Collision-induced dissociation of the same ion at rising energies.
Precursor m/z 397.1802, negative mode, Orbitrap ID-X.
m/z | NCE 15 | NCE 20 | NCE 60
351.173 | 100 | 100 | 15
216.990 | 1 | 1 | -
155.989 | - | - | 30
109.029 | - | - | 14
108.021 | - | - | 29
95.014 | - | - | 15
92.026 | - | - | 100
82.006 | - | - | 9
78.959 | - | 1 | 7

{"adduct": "[M+HCOO]-", "fragments": "155.989 C6H4O3S-; 92.026 C6H4O-", "formula": "C18H28N2O3S", "smiles": "CC1CCN(CCC2CCCN2S(=O)(=O)c2cccc(O)c2)CC1"}
